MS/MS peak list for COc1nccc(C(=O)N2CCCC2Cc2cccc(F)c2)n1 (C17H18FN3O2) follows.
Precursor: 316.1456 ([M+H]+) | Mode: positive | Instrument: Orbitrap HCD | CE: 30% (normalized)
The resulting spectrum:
abundant, 30-100%: 166.0611 163.0917 109.0447 154.0610 | less abundant, 5-30%: 316.1459 135.0604 298.1354
